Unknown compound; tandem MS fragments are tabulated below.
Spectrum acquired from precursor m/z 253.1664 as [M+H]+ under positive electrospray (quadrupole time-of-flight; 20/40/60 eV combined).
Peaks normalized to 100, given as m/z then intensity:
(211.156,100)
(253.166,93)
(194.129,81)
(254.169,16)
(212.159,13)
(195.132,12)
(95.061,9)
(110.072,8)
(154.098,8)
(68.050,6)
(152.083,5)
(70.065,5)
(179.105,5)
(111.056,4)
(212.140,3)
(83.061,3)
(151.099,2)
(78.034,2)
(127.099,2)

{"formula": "C12H20N4O2", "smiles": "CC(=O)NC1CCN(c2noc(C(C)(C)C)n2)C1"}
